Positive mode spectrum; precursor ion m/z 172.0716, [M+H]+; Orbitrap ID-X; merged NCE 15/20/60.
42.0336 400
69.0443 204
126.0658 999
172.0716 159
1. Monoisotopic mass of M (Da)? 171.0644
2. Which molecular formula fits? C6H9N3O3
3. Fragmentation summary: 126.0658 C5H8N3O+
4. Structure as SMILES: n1(C)c(C)nn(CC(=O)O)c1=O
